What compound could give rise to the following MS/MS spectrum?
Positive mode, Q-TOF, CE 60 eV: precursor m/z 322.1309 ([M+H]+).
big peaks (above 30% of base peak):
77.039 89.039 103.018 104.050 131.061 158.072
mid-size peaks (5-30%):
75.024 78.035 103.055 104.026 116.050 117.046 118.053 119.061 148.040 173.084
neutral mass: 321.1226
precursor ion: C17H16N5O2+
fragments: 158.072 C9H8N3+, 104.050 C7H6N+, 77.039 C6H5+
diagnostic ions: 77.039 = phenyl
formula: C17H15N5O2
rdbe: 13
groups: amide, benzene ring
smiles: NC(=O)c1ccc(C(=O)NCc2cccc(-n3cncn3)c2)cc1
name: N1-{[3-(1H-1,2,4-triazol-1-yl)phenyl]methyl}benzene-1,4-dicarboxamide
